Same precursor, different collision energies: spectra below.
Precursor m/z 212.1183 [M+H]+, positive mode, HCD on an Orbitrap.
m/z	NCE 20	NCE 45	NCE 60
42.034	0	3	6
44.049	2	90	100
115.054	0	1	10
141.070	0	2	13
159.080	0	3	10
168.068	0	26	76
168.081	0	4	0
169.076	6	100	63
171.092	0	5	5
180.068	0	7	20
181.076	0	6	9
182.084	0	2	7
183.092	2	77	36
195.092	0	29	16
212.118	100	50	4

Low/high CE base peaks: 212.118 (C13H14N3+) / 44.049 (C2H6N+).
1. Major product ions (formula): 195.092 C13H11N2+, 183.092 C12H11N2+, 180.068 C12H8N2+, 169.076 C11H9N2+, 168.068 C11H8N2+, 44.049 C2H6N+
2. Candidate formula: C13H13N3
3. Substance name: Varenicline
4. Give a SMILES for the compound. c1cnc2cc3c(cc2n1)C1CNCC3C1
